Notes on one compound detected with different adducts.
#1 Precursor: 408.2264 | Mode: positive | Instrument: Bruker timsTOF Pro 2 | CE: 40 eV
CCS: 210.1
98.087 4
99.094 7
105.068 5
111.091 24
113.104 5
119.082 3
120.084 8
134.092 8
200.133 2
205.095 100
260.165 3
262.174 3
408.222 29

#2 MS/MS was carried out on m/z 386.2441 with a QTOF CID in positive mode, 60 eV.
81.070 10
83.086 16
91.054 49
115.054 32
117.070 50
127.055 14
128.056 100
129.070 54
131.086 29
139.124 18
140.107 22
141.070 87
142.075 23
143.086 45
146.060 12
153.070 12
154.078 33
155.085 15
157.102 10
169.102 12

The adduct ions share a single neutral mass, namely 385.2372 from 408.2264 as [M+Na]+; 385.2368 from 386.2441 as [M+H]+.
Q: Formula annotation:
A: C22H31N3O3
Q: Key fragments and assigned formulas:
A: from the [M+H]+ precursor, 143.086 C11H11+; 141.070 C11H9+; 129.070 C10H9+; 117.070 C9H9+; 91.054 C7H7+
Q: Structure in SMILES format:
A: CNC(=O)C1CCC(NC(=O)N2CC(c3ccccc3)C3COCCC32)CC1
